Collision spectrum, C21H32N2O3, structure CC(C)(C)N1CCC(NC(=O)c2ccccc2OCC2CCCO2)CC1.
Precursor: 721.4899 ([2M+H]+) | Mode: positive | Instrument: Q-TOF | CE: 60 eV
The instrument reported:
<x>361.247 305.186 222.116 205.086 187.075 159.079 83.049</x>
<rel>35 100 3 13 2 4 6</rel>
CCS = 273.4
